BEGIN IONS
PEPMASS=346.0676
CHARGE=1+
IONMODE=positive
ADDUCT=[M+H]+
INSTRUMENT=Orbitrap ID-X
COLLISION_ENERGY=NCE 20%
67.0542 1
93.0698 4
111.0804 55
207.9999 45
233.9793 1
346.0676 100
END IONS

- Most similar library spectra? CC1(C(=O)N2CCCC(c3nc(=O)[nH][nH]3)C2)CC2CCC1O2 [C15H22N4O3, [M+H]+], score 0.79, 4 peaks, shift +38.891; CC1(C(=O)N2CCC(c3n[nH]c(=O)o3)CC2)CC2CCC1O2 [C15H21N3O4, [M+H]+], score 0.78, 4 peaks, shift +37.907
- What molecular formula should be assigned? C16H15N3O2S2
- For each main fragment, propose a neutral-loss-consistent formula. 207.9999 C8H6N3S2+; 111.0804 C7H11O+; 93.0698 C7H9+
- RDB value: 11
- Enter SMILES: O=C(Nc1nc2ccc3scnc3c2s1)C1OCC2CCCC21
